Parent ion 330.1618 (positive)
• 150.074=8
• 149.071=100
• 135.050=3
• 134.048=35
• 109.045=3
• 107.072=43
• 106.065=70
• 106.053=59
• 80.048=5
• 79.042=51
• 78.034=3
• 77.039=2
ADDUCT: [M+H]+
FORMULA: C18H20FN3O2
FRAGMENTS: 149.071 C8H9N2O+, 107.072 C7H9N+, 106.065 C7H8N+, 106.053 C6H6N2+, 79.042 C5H5N+
DIAGNOSTIC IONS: 109.045 = fluorobenzyl; 77.039 = phenyl
NAME: 2-(3-fluorophenyl)-N-[1-(pyridin-3-yl)ethyl]morpholine-4-carboxamide
SMILES: CC(NC(=O)N1CCOC(c2cccc(F)c2)C1)c1cccnc1
INSTRUMENT: Bruker timsTOF Pro 2
COLLISION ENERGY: 60 eV
CCS: 173.3
